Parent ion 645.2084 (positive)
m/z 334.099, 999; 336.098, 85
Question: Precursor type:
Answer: [2M+Na]+
Question: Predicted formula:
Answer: C17H17N3OS
Question: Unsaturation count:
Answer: 11
Question: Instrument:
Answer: Bruker timsTOF Pro 2
Question: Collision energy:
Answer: 40 eV
Question: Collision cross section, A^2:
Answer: 239.1
